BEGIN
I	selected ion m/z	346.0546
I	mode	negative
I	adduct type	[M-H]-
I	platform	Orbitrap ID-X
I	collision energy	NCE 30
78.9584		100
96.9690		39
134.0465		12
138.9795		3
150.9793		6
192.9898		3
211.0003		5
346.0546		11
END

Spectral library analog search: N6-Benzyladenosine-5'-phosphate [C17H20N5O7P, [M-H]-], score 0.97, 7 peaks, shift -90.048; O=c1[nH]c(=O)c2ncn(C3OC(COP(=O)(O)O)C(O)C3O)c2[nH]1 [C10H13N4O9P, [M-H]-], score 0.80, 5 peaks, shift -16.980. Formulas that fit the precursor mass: C8H16F2N5O4PS (-2.9 ppm), C10H14N5O7P (-3.5 ppm), C7H10ClF4N9O (-4.1 ppm), C10H19FNO7PS (+4.3 ppm); 51 CHNOPSFCl formulas within 5 ppm. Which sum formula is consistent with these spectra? C10H14N5O7P. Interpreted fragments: 96.9690 H2O4P-, 78.9584 O3P-. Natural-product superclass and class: Carbohydrates; Nucleosides; Purine nucleos(t)ides. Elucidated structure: Nc1ncnc2c1ncn2C1OC(COP(=O)(O)O)C(O)C1O. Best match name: 5'-adenylic acid.
